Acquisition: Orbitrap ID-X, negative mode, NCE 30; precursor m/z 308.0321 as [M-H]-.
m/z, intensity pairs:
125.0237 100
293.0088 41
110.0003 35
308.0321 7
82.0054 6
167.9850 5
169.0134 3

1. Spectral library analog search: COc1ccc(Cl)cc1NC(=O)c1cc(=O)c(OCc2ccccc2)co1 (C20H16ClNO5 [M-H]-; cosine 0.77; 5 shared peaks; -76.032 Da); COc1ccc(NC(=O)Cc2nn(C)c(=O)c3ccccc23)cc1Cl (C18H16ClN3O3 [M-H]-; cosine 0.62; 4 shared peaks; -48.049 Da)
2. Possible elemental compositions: C7H15Cl2F2N5S (+0.2 ppm), C15H13ClFNOS (+1.1 ppm), C14H12ClNO5 (-3.3 ppm), C13H12FN3OS2 (-3.9 ppm); 32 CHNOPSFCl formulas within 5 ppm
3. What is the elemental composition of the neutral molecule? C14H12ClNO5
4. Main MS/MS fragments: 293.0088 C13H8ClNO5-; 167.9850 C7H3ClNO2-; 125.0237 C6H5O3-
5. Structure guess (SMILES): COc1ccc(NC(=O)c2cc(=O)c(OC)co2)cc1Cl
